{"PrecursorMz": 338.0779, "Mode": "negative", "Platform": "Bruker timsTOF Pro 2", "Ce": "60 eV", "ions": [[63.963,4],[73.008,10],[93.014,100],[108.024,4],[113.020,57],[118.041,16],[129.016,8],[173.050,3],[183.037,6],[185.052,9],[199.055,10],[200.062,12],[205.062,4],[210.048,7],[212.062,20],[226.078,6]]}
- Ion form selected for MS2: [M-H]-
- Write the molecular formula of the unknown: C15H15F2N3O2S
- Deduced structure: O=S(=O)(Nc1cccnc1N1CCCC1)c1ccc(F)cc1F
